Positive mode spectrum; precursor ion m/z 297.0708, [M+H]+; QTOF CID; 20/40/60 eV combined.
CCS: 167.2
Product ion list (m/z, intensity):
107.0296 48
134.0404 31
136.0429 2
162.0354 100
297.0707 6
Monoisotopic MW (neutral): 296.0631. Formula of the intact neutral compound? C13H13FN2O3S. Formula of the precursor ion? C13H14FN2O3S+. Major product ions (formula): 162.0354 C9H5FNO+, 134.0404 C8H5FN+. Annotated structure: CS(=O)(=O)C1CN(C(=O)c2cc3c(F)cccc3[nH]2)C1.
